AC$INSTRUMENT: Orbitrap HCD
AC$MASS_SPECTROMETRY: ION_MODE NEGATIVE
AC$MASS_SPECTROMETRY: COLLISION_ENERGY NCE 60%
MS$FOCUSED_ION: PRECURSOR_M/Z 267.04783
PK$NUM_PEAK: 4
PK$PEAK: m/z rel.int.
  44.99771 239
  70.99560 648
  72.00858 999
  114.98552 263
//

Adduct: [M-H]-
Neutral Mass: 268.0551
Candidate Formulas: C8H16N2O4S2 (-0.2 ppm), C5H12ClF3N4O3 (+0.4 ppm), C9H9FN6OS (+3.2 ppm), C8H11ClF2N4O2 (+4.7 ppm); 17 CHNOPSFCl formulas within 5 ppm
Formula: C8H16N2O4S2
Fragments: 114.98552 C4H3O2S-; 72.00858 C2H2NO2-; 70.99560 C3H3S-; 44.99771 CHO2-
Class: Organic acids and derivatives > Carboxylic acids and derivatives > Amino acids, peptides, and analogues
Groups: carboxylic acid; primary amine
Smiles: C(=O)(O)C(N)CCSSCCC(N)C(=O)O
